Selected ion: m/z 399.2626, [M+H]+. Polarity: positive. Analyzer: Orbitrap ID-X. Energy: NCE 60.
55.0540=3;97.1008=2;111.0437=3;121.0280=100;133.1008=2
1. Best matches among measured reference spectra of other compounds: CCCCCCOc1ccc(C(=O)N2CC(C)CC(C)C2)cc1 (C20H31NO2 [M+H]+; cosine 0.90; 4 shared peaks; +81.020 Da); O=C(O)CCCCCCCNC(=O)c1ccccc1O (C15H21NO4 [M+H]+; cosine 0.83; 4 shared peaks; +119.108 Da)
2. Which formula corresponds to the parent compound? C24H34N2O3
3. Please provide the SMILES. O=C(c1ccc(OCC2CCCCC2)cc1)N1CC2(CCNCC2)C2COCC21
